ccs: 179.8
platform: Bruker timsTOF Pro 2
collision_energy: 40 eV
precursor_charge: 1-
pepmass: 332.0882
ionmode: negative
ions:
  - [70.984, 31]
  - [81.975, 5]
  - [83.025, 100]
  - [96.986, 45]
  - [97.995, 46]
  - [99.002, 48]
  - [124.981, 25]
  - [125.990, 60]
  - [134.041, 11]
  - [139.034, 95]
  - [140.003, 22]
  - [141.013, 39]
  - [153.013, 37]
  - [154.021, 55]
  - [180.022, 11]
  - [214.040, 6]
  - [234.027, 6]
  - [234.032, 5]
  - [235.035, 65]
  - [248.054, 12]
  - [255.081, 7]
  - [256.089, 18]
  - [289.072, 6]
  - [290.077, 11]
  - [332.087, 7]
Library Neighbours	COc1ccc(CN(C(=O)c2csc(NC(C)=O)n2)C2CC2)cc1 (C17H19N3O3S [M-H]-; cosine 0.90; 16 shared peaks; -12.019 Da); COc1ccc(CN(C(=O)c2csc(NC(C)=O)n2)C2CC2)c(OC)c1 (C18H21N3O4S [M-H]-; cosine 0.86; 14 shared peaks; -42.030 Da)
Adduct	[M-H]-
Neutral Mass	333.0947
Candidate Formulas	C11H19F3NO5P (+0.5 ppm), C10H16ClN7O4 (+0.7 ppm), C16H16FN3O2S (+2.3 ppm); 73 CHNOPSFCl formulas within 10 ppm
Formula	C16H16FN3O2S
Fragments	235.035 C11H8FN2OS-; 139.034 C6H7N2S-; 99.002 C3H3N2S-; 97.995 C3H2N2S-; 96.986 C3HN2S-
Groups	amide, benzene ring, thiazole, aryl fluoride
Smiles	n1c(C(=O)N(Cc2ccc(F)cc2)C2CC2)csc1NC(C)=O
